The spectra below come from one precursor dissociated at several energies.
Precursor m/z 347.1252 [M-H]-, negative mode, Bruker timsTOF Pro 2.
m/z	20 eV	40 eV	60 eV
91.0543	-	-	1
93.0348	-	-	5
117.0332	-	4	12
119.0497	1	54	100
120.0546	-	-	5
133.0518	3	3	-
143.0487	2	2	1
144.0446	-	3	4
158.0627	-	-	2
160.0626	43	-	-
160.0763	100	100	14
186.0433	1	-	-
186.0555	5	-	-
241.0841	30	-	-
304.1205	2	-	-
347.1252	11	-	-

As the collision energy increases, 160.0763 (C10H10NO-) gives way to 119.0497 (C8H7O-) as the dominant ion.
What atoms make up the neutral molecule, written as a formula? C18H16N6O2. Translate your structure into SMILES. CC(NC(=O)Nc1cnn(-c2ncccn2)c1)c1cc2ccccc2o1.
